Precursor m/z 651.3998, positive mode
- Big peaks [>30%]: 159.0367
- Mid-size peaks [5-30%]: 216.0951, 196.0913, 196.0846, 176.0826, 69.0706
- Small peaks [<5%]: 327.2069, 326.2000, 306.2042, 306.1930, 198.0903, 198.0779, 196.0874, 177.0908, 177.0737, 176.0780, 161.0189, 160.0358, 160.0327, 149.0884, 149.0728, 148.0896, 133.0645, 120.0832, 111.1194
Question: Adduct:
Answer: [2M+H]+
Question: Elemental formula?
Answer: C17H25F2N3O
Question: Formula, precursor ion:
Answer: C34H51F4N6O2+
Question: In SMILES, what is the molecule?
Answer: CCC1CCC(N(C(=O)c2cnn(C)c2C(F)F)C2CC2)CC1
Question: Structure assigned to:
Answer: N-cyclopropyl-5-(difluoromethyl)-N-(4-ethylcyclohexyl)-1-methyl-1H-pyrazole-4-carboxamide
Question: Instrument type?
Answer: Bruker timsTOF Pro 2
Question: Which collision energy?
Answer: 60 eV
Question: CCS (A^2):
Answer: 248.3
